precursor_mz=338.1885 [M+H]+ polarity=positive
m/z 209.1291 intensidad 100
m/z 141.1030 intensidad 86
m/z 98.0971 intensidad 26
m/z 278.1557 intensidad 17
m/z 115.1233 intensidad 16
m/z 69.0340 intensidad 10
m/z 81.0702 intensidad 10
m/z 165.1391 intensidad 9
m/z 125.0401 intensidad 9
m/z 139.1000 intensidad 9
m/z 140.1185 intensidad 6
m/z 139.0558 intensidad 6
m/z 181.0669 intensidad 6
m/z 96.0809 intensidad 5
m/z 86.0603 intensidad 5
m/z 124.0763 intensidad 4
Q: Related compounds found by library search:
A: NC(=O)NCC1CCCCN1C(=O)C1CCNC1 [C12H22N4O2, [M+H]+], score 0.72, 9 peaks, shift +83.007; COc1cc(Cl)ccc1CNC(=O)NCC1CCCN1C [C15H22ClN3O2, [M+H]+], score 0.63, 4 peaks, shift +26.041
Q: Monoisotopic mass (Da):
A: 337.1802
Q: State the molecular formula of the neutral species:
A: C17H24FN3O3
Q: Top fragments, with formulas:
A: 278.1557 C16H21FNO2+; 141.1030 C7H13N2O+; 98.0971 C6H12N+
Q: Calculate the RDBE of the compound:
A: 7
Q: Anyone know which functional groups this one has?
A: amide, urea, benzene ring, piperidine, aryl fluoride
Q: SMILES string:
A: C1CCCN(C(=O)CCCOc2ccccc2F)C1CNC(N)=O
Q: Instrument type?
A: Bruker timsTOF Pro 2
Q: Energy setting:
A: 40 eV
Q: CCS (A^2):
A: 175.5
